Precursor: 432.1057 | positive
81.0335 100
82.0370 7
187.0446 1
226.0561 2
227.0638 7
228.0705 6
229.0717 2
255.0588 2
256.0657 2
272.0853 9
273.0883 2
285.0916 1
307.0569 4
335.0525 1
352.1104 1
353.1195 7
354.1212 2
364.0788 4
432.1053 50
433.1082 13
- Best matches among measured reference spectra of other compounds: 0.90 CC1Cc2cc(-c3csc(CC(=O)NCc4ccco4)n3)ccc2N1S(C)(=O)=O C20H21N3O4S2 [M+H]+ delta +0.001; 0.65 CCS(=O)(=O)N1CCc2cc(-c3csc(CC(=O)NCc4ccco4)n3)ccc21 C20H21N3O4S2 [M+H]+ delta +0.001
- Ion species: [M+H]+
- Mass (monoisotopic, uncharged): 431.0973
- Possible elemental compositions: C16H18FN3O10 (+1.9 ppm), C20H21N3O4S2 (+2.5 ppm), C20H16ClF2N5O2 (+5.5 ppm), C15H25ClF2N3O3PS (-6.2 ppm); 242 CHNOPSFCl formulas within 10 ppm
- Deduce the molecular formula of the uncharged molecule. C20H21N3O4S2
- Proposed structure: n1c(-c2ccc3c(c2)CCCN3S(C)(=O)=O)csc1CC(=O)NCc1ccco1
- MS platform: Bruker timsTOF Pro 2
- CE: 20/40/60 eV combined
- Collision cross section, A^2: 212.0
